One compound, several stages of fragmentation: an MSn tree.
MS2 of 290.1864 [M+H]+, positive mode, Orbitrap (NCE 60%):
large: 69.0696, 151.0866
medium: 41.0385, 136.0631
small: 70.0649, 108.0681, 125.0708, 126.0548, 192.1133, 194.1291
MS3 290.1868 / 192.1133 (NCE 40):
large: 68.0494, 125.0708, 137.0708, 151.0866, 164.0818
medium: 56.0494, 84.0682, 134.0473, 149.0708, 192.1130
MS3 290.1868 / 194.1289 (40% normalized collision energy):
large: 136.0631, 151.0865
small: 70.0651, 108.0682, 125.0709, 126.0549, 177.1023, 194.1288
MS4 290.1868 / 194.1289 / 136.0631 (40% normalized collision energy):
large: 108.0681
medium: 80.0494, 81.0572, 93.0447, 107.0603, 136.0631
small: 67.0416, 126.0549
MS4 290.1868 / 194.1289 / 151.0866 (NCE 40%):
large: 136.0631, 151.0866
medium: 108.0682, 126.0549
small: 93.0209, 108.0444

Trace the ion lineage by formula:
C16H24N3O2+, minus C6H10O gives C10H14N3O+
C16H24N3O2+, minus C6H8O gives C10H16N3O+, minus C3H8N gives C7H8N2O+
C16H24N3O2+, minus C6H8O gives C10H16N3O+, minus C2H5N gives C8H11N2O+
formula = C16H23N3O2
smiles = COc1ccc(N2CCN(C(=O)C3CCCC3)CC2)nc1
